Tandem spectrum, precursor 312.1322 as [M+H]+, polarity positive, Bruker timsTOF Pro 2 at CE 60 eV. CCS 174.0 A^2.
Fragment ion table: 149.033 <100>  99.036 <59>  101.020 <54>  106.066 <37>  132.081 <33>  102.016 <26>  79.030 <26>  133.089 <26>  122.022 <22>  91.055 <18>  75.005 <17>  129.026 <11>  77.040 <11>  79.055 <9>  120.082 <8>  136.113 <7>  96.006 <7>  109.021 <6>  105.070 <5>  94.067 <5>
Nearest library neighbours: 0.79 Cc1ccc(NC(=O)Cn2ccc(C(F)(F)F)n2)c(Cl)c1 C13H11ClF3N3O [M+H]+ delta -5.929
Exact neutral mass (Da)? 311.1245
What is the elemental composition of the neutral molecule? C15H16F3N3O
Fragment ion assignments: 149.033 C5H4F3N2+; 133.089 C9H11N+; 129.026 C5H3F2N2+; 105.070 C8H9+; 99.036 C4H4FN2+
Determine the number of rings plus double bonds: 8
Common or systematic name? N-[3-(propan-2-yl)phenyl]-2-[3-(trifluoromethyl)-1H-pyrazol-1-yl]acetamide
Any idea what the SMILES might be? CC(C)c1cccc(NC(=O)Cn2ccc(C(F)(F)F)n2)c1
